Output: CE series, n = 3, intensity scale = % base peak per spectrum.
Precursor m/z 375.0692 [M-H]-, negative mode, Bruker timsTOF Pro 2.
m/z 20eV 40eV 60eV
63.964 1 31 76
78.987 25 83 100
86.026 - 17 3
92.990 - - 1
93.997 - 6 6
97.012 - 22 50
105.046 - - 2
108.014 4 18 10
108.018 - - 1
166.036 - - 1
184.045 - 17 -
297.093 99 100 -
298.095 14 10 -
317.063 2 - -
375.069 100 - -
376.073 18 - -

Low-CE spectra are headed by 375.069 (C14H19N2O6S2-); high-CE spectra are headed by 78.987 (CH3O2S-).
{"fragments": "297.093 C13H17N2O4S-, 184.045 C8H10NO2S-, 108.014 C2H6NO2S-, 97.012 C5H5S-, 86.026 C3H4NO2-, 78.987 CH3O2S-, 63.964 O2S-", "formula": "C14H20N2O6S2", "smiles": "Cc1ccc(C(=O)N2CCOC(CN(CC(=O)O)S(C)(=O)=O)C2)s1", "name": "2-(N-{[4-(5-methylthiophene-2-carbonyl)morpholin-2-yl]methyl}methanesulfonamido)acetic acid"}
